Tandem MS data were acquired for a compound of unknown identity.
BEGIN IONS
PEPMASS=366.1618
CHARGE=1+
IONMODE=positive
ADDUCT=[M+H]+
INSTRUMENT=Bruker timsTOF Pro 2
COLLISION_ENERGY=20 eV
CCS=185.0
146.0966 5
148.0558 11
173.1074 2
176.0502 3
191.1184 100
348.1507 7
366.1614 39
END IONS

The [M+H]+ assignment implies a neutral mass of 366.1618 - 1.0073 = 365.1545 Da.
73 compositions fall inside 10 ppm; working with C21H20FN3O2 (+1.6 ppm; RDBE 13).
Fragment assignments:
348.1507 C21H19FN3O+, loss of water (H2O)
191.1184 C11H15N2O+, loss of C10H6FNO
148.0558 C9H7FN+, loss of C12H14N2O2
146.0966 C10H12N+, loss of C11H9FN2O2
These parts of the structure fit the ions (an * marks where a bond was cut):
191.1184 *NC1CCCN(c2ccccc2)C1=O
148.0558 *Cc1c[nH]c2ccc(F)cc12
The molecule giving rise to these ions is O=C(Cc1c[nH]c2ccc(F)cc12)NC1CCCN(c2ccccc2)C1=O (C21H20FN3O2).
